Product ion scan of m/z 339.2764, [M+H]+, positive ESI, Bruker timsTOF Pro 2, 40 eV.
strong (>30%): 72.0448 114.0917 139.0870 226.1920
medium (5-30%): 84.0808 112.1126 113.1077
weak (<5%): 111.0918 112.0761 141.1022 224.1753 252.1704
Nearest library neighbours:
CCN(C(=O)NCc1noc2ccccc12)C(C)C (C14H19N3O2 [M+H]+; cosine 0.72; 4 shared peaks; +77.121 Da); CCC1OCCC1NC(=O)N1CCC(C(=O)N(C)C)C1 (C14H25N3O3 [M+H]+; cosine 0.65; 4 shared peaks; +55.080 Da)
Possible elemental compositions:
C11H34N10S (+0.8 ppm), C18H34N4O2 (+2.8 ppm), C11H31FN10O (+7.4 ppm), C13H32F2N8 (-7.9 ppm), C23H34N2 (-9.1 ppm); 7 CHNOPSFCl formulas within 10 ppm
Neutral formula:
C18H34N4O2
Formula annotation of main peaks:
139.0870 C7H11N2O+; 114.0917 C6H12NO+; 72.0448 C3H6NO+
Do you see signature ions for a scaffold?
84.0808 = tetrahydropyridinium (piperidine type)
RDBE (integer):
4
Give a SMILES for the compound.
N(CC)(C(=O)N1CCN(C(C)C(=O)N2CCCCC2)CC1)C(C)C
